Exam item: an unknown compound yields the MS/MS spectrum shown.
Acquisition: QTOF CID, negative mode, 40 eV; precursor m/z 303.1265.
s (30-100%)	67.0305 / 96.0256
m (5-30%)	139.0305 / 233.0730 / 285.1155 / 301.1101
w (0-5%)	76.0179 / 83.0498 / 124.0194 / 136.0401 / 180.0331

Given [M-H]-, one obtains M = 303.1265 + 1.0073 = 304.1338 Da.
36 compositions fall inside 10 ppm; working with C15H17FN4O2 (+0.7 ppm; RDBE 9).
Going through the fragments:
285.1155 C15H14FN4O-, loss of water (H2O)
139.0305 C9H3N2-, loss of C6H13FN2O2
96.0256 C5H3FN-, loss of C10H13N3O2
76.0179 C5H2N-, loss of C10H14FN3O2
67.0305 C3H3N2-, loss of C12H13FN2O2
Fragmentation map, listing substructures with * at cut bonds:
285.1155 *C1CC(Cn2ccnc2)CC1NC(=O)c1cncc(F)c1
96.0256 *c1cncc(F)c1
76.0179 *c1cncc(*)c1
67.0305 *n1ccnc1
We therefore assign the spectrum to O=C(NC1CC(Cn2ccnc2)CC1O)c1cncc(F)c1, a compound of formula C15H17FN4O2.
